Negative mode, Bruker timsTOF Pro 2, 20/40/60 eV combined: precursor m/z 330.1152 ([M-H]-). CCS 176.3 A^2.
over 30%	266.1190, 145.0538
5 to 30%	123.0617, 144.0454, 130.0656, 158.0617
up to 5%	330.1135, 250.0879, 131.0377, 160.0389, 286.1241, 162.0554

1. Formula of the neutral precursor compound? C18H18FNO4
2. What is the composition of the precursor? C18H17FNO4-
3. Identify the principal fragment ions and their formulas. 266.1190 C17H16NO2-, 250.0879 C16H12NO2-, 145.0538 C9H7NO-, 144.0454 C9H6NO-, 130.0656 C9H8N-, 123.0617 C8H8F-
4. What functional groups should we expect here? carboxylic acid; amide; methoxy; benzene ring; aryl fluoride
5. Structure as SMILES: COc1cc(CNC(=O)C(C)c2ccccc2F)ccc1C(=O)O
6. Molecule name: 4-{[2-(2-fluorophenyl)propanamido]methyl}-2-methoxybenzoic acid
